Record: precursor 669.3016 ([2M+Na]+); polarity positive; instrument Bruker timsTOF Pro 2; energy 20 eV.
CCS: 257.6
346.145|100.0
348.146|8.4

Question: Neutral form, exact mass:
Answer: 323.1555
Question: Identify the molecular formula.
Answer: C17H25NO3S
Question: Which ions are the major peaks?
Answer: 346.145 C17H25NNaO3S+
